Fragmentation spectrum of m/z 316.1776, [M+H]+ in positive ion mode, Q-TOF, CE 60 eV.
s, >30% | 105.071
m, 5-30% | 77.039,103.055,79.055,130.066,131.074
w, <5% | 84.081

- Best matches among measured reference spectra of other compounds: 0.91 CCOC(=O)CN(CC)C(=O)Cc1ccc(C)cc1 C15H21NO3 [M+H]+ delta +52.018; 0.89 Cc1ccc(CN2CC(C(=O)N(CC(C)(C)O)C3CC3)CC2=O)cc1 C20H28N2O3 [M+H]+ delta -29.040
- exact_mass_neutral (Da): 315.1695
- Candidate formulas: C11H24F3N5S (-0.4 ppm), C16H21N5O2 (+2.5 ppm), C11H27FN3O4P (-6.3 ppm), C10H26ClN5O4 (+9.5 ppm); 23 CHNOPSFCl formulas within 10 ppm
- Formula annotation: C16H21N5O2
- Mass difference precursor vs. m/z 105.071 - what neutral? C8H13N5O2
- Resolved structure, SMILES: Cc1ccccc1Cc1nnn(CC(=O)NCC2CCCO2)n1
